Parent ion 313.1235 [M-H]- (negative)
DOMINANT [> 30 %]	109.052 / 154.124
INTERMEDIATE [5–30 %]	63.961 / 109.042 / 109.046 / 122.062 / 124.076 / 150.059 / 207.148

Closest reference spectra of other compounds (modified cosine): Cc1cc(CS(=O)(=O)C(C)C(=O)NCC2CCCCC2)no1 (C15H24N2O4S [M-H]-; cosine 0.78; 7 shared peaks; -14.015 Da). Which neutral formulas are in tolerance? C14H22N2O4S (+2.4 ppm), C14H22F4OS (-6.3 ppm), C14H25ClF2OS (+8.0 ppm); 47 CHNOPSFCl formulas within 10 ppm. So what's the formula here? C14H22N2O4S. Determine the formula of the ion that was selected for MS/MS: C14H21N2O4S-. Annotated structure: Cc1cc(CS(=O)(=O)C(C)C(=O)NC2CCCCC2)no1. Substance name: N-cyclohexyl-2-[(5-methyl-1,2-oxazol-3-yl)methanesulfonyl]propanamide. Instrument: Bruker timsTOF Pro 2. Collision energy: 40 eV. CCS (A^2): 172.7.
